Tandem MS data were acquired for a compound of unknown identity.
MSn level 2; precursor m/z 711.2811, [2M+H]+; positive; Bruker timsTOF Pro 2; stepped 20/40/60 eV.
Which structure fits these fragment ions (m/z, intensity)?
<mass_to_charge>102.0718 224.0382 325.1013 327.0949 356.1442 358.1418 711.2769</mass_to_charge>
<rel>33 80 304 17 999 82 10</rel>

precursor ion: C32H45F2N6O6S2+
formula: C16H22FN3O3S
smiles: CNCC1CC(F)CN1C(=O)c1cccc(N2CCCS2(=O)=O)c1
